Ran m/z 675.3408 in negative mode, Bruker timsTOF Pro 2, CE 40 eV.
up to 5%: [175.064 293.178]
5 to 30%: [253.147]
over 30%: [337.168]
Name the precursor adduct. [2M-H]-
Formula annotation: C19H22N4O2
Which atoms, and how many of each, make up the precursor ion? C38H43N8O4-
What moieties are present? carboxylic acid, aniline nitrogen, benzene ring
Which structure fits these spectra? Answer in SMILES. O=C(O)c1cccc2c1CCCN2Cc1nnc(C2CC2)n1C1CC1
